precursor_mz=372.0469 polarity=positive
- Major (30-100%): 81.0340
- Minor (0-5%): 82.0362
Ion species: [M+H]+. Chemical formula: C16H15ClFNO4S. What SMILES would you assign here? O=C(c1c(F)cccc1Cl)N(Cc1ccco1)C1CCS(=O)(=O)C1. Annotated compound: 2-chloro-N-(1,1-dioxo-1lambda6-thiolan-3-yl)-6-fluoro-N-[(furan-2-yl)methyl]benzamide. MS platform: Bruker timsTOF Pro 2. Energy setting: 20 eV. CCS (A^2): 171.9.
